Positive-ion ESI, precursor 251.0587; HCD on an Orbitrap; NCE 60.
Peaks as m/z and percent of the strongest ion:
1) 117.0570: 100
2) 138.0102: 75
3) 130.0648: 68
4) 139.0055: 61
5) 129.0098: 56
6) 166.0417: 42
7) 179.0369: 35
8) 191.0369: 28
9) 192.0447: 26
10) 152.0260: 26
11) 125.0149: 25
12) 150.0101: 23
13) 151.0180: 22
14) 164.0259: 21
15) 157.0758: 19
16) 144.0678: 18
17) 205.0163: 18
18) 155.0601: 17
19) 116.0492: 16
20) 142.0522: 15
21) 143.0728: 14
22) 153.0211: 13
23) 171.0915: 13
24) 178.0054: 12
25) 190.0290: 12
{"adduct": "[M+H]+", "formula": "C12H11ClN2O2", "smiles": "CCc1c(C(=O)O)cnn1-c1ccc(Cl)cc1"}
